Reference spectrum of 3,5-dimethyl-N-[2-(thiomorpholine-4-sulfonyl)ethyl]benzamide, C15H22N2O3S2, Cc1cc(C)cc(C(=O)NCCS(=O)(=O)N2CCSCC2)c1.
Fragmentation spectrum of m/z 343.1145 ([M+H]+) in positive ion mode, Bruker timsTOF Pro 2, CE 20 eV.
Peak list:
mz	rel_int	label
240.0697	100	C11H14NO3S+
133.0654	15	C9H9O+
104.0534	13	C4H10NS+
176.1079	2	C11H14NO+
Ion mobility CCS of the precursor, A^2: 183.5
